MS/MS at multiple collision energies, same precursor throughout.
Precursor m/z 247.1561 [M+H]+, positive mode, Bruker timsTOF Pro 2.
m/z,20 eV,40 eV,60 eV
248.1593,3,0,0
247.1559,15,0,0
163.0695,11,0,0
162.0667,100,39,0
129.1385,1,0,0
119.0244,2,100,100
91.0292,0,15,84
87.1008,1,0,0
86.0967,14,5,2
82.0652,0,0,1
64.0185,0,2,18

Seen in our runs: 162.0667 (C8H8N3O+) tops the low-energy scan, 119.0244 (C6H3N2O+) tops the high-energy scan.
{"formula": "C13H18N4O", "smiles": "CCN(CCNC(=O)c1cc(C#N)c[nH]1)C1CC1", "name": "4-cyano-N-{2-[cyclopropyl(ethyl)amino]ethyl}-1H-pyrrole-2-carboxamide"}
